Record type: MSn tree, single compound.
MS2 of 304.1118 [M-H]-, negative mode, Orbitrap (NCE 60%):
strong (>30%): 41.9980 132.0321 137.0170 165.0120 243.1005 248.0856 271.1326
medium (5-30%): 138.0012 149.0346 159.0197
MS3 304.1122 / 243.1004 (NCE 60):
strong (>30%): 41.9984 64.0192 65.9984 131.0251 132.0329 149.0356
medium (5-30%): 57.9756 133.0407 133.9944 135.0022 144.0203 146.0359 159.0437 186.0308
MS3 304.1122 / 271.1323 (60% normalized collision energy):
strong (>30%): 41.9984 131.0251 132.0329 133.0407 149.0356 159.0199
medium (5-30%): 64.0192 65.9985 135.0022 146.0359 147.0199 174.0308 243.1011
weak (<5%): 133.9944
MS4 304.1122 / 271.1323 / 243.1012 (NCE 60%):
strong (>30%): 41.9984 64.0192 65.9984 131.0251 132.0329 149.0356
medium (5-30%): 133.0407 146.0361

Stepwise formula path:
C15H18N3O2S-, minus C2H5S gives C13H13N3O2-
C15H18N3O2S-, minus HS gives C15H17N3O2-, minus C2H4 gives C13H13N3O2-
FORMULA: C15H19N3O2S
SMILES: CCC1(CNC(=O)c2cnc3c(c2)NC(=O)CS3)CCC1
